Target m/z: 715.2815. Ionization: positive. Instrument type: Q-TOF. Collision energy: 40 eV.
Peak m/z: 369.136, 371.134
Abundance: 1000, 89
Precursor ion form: [2M+Na]+. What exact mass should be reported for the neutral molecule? 346.1463. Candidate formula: C17H22N4O2S. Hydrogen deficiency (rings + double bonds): 9.
